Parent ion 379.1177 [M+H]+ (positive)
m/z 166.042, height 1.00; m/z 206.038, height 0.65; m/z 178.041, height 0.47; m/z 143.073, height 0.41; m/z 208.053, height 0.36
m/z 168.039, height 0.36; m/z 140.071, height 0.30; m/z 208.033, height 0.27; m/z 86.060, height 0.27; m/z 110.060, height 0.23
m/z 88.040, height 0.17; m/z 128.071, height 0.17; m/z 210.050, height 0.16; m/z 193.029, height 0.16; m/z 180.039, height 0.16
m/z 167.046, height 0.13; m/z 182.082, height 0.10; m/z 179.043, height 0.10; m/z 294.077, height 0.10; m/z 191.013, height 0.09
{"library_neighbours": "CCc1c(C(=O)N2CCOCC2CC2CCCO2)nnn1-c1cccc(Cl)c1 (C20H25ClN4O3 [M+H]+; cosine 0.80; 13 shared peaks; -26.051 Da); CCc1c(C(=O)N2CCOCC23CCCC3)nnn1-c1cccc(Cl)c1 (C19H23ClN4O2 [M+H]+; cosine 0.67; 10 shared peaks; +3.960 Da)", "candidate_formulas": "C11H22F3N4O3PS (+0.5 ppm), C17H19ClN4O4 (+2.5 ppm), C20H17F3O4 (+6.7 ppm), C10H24ClFN6O2S2 (+7.8 ppm); 144 CHNOPSFCl formulas within 10 ppm", "formula": "C17H19ClN4O4", "fragments": "178.041 C11H4N3+, 140.071 C7H10NO2+, 128.071 C6H10NO2+, 110.060 C6H8NO+, 88.040 C3H6NO2+, 86.060 C4H8NO+", "smiles": "CCc1c(C(=O)N2CCOC(CC(=O)O)C2)nnn1-c1cccc(Cl)c1", "name": "2-{4-[1-(3-chlorophenyl)-5-ethyl-1H-1,2,3-triazole-4-carbonyl]morpholin-2-yl}acetic acid", "instrument": "Bruker timsTOF Pro 2", "collision_energy": "40 eV", "ccs": "187.2"}
